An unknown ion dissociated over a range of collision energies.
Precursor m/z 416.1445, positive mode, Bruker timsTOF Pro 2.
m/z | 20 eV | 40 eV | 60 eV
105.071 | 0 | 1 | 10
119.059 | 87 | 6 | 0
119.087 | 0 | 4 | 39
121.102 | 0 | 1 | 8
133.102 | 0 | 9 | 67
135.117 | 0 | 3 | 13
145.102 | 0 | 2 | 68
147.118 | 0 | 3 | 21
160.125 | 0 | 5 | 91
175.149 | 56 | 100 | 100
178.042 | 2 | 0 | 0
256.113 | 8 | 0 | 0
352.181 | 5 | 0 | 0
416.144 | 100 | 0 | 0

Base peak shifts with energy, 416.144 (C19H27N3NaO2S2+) first, then 175.149 (C13H19+) at the top of the ramp.
{"adduct": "[M+Na]+", "formula": "C19H27N3O2S2", "smiles": "Cc1cc(C(C)(C)C)cc(C)c1CS(=O)(=O)c1nnc(N2CCCC2)s1"}
